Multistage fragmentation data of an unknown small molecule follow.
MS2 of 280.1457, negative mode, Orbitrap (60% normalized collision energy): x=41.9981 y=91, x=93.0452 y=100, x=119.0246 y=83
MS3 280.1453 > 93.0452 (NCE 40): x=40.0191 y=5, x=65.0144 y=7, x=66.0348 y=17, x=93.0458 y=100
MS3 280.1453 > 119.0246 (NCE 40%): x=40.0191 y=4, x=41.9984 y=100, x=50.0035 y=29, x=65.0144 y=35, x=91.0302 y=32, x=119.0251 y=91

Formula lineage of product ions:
C17H18N3O- -(C12H13NO)-> C5H5N2-
C17H18N3O- -(C11H15N)-> C6H3N2O-
{"adduct": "[M-H]-", "formula": "C17H19N3O", "smiles": "O=C(Nc1ccncc1)N1CCC(Cc2ccccc2)C1"}
